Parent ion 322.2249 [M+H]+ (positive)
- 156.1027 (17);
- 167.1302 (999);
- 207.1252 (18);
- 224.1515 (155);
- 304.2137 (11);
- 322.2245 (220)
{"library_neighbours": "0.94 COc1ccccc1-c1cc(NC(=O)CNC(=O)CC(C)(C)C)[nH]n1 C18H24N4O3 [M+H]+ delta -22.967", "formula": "C16H27N5O2", "fragments": "224.1515 C10H18N5O+; 167.1302 C8H15N4+", "smiles": "Cc1nc(C2CCCN(C(=O)CNC(=O)CCC(C)C)C2)n[nH]1", "instrument": "Bruker timsTOF Pro 2", "collision_energy": "20 eV", "ccs": "177.7"}
